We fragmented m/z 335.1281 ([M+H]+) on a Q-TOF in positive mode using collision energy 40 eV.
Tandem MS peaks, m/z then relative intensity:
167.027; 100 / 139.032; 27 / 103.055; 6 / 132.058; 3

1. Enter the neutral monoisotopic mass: 334.1197
2. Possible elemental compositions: C16H19ClN4O2 (+3.5 ppm), C15H19N4O3P (+4.0 ppm), C11H25ClFN2O4P (-4.9 ppm), C14H23FN2O2S2 (+7.0 ppm), C8H20F2N6O4S (-8.0 ppm); 75 CHNOPSFCl formulas within 10 ppm
3. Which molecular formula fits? C16H19ClN4O2
4. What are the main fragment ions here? 167.027 C9H8ClO+, 139.032 C8H8Cl+, 103.055 C8H7+
5. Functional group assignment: alcohol; tertiary amine; benzene ring; pyrrolidine; aryl chloride
6. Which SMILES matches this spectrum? OC1(Cn2ccnn2)CCN(Cc2cc(Cl)cc3c2OCC3)C1
7. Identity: 1-[(5-chloro-2,3-dihydro-1-benzofuran-7-yl)methyl]-3-[(1H-1,2,3-triazol-1-yl)methyl]pyrrolidin-3-ol
